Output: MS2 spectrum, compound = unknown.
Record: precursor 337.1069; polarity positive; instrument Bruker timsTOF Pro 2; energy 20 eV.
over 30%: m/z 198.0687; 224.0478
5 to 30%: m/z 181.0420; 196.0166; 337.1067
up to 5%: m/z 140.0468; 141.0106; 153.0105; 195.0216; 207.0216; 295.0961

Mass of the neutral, [M+H]+ basis: 337.1069 - 1.0073 = 336.0996 Da
Neutral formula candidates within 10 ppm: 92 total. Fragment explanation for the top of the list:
C10H14F2N6O5 +0.7 ppm, 100%
C15H17ClN4O3 +2.1 ppm, 100%
C13H16N6O3S -2.5 ppm, 100%
C14H17N4O4P +2.6 ppm, 100%
Coverage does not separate C15H17ClN4O3 from C10H14F2N6O5; the formula is C15H17ClN4O3 (+2.1 ppm, RDBE 9).
Reading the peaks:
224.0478 C11H11ClNO2+, loss of C4H7N3O
198.0687 C10H13ClNO+, loss of C5H5N3O2
196.0166 C9H7ClNO2+, loss of C6H11N3O
181.0420 C10H10ClO+, loss of C5H8N4O2
153.0105 C8H6ClO+, loss of C7H12N4O2
Suggested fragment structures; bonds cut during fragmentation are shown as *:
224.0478 *C(=O)N1CCC(Oc2ccc(Cl)cc2)C1
198.0687 *N1CCC(Oc2ccc(Cl)cc2)C1
181.0420 *CCC(C*)Oc1ccc(Cl)cc1
Best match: Cc1nc(CNC(=O)N2CCC(Oc3ccc(Cl)cc3)C2)no1 [C15H17ClN4O3]
